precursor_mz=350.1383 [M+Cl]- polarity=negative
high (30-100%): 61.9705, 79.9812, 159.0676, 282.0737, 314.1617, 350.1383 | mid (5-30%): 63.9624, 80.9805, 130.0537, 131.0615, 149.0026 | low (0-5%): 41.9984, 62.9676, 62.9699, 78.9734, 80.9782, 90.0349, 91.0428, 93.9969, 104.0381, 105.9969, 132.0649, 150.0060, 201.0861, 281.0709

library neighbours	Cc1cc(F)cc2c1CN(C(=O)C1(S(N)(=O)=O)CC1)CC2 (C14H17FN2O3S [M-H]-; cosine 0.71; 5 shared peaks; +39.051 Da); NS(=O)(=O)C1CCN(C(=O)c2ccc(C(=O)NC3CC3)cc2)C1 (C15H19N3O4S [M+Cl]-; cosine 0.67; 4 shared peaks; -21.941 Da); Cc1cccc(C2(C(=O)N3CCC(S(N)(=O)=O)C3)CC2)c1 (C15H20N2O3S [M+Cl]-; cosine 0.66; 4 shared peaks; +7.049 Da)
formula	C16H21N5O2
diagnostic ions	41.9984 = cyanate
smiles	COCCC1(CNC(=O)Nc2cccc(-n3ccnn3)c2)CC1
instrument	Orbitrap ID-X, MSn scans merged into one pseudo-MS2
collision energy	merged NCE 15/20/40/60
